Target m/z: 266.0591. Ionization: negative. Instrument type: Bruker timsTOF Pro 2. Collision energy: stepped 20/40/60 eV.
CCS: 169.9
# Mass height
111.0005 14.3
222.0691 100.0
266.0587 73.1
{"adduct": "[M-H]-", "candidate_formulas": "C13H14ClNO3 (+0.6 ppm), C11H10FN3O4 (+3.2 ppm), C6H11ClFN7O2 (+6.4 ppm), C11H11ClFN5 (-8.7 ppm), C8H14FN3O4S (-9.5 ppm); 27 CHNOPSFCl formulas within 10 ppm", "formula": "C13H14ClNO3", "neutral_losses": "CO2 (carbon dioxide) to 222.0691", "smiles": "O=C(O)C1CCCN(C(=O)c2ccccc2Cl)C1"}
